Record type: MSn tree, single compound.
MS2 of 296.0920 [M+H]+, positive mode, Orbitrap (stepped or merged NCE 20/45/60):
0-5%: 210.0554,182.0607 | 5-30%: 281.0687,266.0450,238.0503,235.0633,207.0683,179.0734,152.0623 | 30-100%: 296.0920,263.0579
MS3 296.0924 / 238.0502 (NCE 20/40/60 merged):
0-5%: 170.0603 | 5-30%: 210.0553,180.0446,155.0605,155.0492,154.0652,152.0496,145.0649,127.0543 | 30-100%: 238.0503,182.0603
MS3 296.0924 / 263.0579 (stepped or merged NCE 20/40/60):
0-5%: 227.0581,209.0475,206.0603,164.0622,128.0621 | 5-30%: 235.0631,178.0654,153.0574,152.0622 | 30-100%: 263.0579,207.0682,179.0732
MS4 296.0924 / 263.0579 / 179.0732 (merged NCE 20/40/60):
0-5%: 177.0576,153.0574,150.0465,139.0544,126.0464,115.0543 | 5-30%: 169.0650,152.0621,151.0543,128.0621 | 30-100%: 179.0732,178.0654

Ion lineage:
C17H14NO4+, minus C3H6O gives C14H8NO3+
C17H14NO4+, minus CH5O gives C16H9NO3+
formula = C17H13NO4
class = Alkaloids and derivatives > Aristolactams
np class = Alkaloids > Tyrosine alkaloids > Aporphine alkaloids
name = Piperolactam D
smiles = COc1c(OC)c(O)c2c3c(cc4ccccc42)NC(=O)c13
main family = Piperaceae
